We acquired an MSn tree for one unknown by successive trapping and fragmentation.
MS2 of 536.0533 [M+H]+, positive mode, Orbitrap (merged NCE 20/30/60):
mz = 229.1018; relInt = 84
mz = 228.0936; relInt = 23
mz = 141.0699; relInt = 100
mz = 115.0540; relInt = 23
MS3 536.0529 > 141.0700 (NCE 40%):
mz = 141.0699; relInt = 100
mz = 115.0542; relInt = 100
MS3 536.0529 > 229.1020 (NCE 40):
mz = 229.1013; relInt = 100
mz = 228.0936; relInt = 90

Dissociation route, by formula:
C27H23BrNO4S+ -(C16H14BrNO4S)-> C11H9+
Elemental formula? C27H22BrNO4S. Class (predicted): Cinnamic acids and derivatives. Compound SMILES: COc1ccc(Br)cc1S(=O)(=O)NC(=O)C=Cc1ccccc1Cc1ccc2ccccc2c1.
